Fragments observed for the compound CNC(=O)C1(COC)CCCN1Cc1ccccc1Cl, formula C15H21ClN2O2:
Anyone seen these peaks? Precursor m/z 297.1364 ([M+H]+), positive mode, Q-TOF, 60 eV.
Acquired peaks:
89.039	15 = C7H5+
99.000	8
125.016	100 = C7H6Cl+
CCS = 164.9
